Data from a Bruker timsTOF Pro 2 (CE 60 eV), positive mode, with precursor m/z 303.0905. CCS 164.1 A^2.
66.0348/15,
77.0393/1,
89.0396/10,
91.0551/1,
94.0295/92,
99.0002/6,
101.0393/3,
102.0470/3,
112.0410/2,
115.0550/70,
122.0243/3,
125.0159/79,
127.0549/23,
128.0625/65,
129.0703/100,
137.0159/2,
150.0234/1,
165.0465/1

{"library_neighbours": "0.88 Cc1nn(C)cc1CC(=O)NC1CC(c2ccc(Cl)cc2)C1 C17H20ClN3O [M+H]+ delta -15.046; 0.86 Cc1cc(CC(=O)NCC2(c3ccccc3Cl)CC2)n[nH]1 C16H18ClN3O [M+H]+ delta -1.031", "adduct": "[M+H]+", "neutral_mass": "302.0822", "formula": "C16H15ClN2O2", "diagnostic_ions": "125.0159 = chlorobenzyl", "smiles": "O=C(c1cccc(=O)[nH]1)N1CCCC1c1ccccc1Cl", "name": "6-[2-(2-chlorophenyl)pyrrolidine-1-carbonyl]-1,2-dihydropyridin-2-one"}
